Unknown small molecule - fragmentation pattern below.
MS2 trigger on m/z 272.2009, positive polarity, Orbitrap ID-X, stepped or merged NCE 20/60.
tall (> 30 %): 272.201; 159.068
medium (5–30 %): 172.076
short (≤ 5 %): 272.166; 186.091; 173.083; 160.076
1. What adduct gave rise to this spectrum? [M+H]+
2. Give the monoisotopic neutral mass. 271.1936
3. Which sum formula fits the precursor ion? C18H26NO+
4. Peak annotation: 173.083 C11H11NO+, 172.076 C11H10NO+, 159.068 C10H9NO+
5. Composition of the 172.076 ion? C11H10NO+
6. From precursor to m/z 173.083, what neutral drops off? C7H15
7. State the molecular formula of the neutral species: C18H25NO
8. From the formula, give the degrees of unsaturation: 7
9. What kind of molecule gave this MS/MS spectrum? Quinolines and derivatives
10. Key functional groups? benzene ring; pyridine; long alkyl chain
11. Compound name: 2-Nonylquinolin-4(1h)-One
12. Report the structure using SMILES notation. c1ccc2c(=O)cc(CCCCCCCCC)[nH]c2c1
